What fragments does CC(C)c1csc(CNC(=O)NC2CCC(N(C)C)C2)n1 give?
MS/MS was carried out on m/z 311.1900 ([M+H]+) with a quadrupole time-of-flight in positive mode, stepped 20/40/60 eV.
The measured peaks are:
155.1185	999	C8H15N2O+
311.1903	238	C15H27N4OS+
140.0533	168	C7H10NS+
112.1127	99	C7H14N+
129.1392	51	C7H17N2+
183.0593	39	C8H11N2OS+
85.0113	27
99.0266	27
Collision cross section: 175.1
